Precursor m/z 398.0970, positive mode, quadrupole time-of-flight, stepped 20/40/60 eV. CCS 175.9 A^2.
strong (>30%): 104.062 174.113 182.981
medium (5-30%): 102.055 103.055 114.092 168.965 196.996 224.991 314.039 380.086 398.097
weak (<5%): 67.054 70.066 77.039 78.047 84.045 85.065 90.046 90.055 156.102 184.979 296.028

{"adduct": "[M+H]+", "precursor_ion": "C18H25BrNO4+", "fragments": "380.086 C18H23BrNO3+, 182.981 C8H8Br+, 174.113 C8H16NO3+, 168.965 C7H6Br+, 114.092 C6H12NO+, 104.062 C8H8+, 103.055 C8H7+, 102.055 C4H8NO2+", "formula": "C18H24BrNO4", "smiles": "CC(CC(=O)N(CCC(=O)O)C1CCOCC1)c1ccccc1Br"}
